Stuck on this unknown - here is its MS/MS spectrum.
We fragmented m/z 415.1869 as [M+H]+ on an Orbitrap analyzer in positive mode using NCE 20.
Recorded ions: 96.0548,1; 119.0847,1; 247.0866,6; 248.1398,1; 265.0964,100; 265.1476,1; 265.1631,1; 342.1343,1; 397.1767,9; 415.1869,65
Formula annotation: C23H22N6O2
Which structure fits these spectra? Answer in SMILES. CN(C)C(=O)Cn1ccc(NC(=O)c2cc(-c3ccccc3)n(-c3ccccc3)n2)n1
